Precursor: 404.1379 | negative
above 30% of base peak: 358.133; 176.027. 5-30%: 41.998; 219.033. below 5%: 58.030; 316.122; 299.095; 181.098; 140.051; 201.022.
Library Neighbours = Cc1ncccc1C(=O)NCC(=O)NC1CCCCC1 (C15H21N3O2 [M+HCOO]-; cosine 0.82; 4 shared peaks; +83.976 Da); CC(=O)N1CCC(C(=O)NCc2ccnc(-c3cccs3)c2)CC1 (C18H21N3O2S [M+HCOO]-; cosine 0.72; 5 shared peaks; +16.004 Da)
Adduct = [M+HCOO]-
Neutral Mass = 359.1401
Candidate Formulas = C9H20ClF2N9O2 (+0.1 ppm), C19H22ClN3O2 (-1.0 ppm), C10H24ClFN7O2P (-1.3 ppm), C12H22ClN9S (-2.9 ppm), C16H22FNO7 (+4.6 ppm); 31 CHNOPSFCl formulas within 5 ppm
Formula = C19H22ClN3O2
Fragments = 358.133 C19H21ClN3O2-; 219.033 C11H8ClN2O-; 176.027 C10H7ClN-; 41.998 CNO-
Neutral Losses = CH2O2 (formic acid from the adduct) to 358.133
Diagnostic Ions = 41.998 = cyanate
Rdbe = 10
Smiles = C1CC(NC(=O)c2cc(-c3ccc(Cl)cc3)c[nH]2)CCC1NC(C)=O
Instrument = Orbitrap ID-X, MSn scans merged into one pseudo-MS2
Collision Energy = merged NCE 15/20/40/60
